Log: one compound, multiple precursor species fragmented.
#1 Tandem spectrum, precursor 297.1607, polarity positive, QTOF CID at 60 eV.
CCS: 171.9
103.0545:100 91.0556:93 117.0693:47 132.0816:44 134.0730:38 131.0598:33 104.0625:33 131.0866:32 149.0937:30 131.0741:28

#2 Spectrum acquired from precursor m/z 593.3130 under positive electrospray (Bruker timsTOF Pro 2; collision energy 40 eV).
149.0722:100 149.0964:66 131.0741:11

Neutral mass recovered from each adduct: 296.1534 from 297.1607 as [M+H]+, 296.1529 from 593.3130 as [2M+H]+.
Question: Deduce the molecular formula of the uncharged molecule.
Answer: C18H20N2O2
Question: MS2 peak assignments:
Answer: from the [M+H]+ precursor, 134.0730 C9H10O+, 132.0816 C9H10N+, 117.0693 C9H9+, 103.0545 C8H7+, 91.0556 C7H7+
Question: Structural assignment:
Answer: COc1ccc(C)cc1C(C)Nc1ccc2c(c1)C(=O)NC2
Question: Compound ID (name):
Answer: 6-{[1-(2-methoxy-5-methylphenyl)ethyl]amino}-2,3-dihydro-1H-isoindol-1-one
